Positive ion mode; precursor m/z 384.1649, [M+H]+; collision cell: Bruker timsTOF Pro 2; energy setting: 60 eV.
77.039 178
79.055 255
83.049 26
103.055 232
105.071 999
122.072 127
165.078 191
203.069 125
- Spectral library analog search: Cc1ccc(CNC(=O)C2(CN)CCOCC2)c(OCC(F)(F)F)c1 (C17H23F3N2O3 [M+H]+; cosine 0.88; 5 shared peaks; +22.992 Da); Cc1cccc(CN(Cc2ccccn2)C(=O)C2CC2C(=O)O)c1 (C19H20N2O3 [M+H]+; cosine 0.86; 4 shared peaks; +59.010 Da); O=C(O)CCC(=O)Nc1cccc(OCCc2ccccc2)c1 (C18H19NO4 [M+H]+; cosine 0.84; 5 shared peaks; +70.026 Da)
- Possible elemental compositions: C17H20F3N5O2 (+1.9 ppm), C14H24ClF6N3 (+3.5 ppm), C16H30FNO4S2 (-6.3 ppm), C17H26N3O5P (-8.8 ppm); 85 CHNOPSFCl formulas within 10 ppm
- Provide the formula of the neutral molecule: C17H20F3N5O2
- How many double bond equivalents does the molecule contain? 9
- Functional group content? urea; benzene ring; trifluoromethyl
- Putative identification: 1-{[4-methyl-2-(2,2,2-trifluoroethoxy)phenyl]methyl}-3-{5H,6H,7H,8H-[1,2,4]triazolo[1,5-a]pyridin-6-yl}urea
- Structural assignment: n1cnc2n1CC(NC(=O)NCc1ccc(C)cc1OCC(F)(F)F)CC2
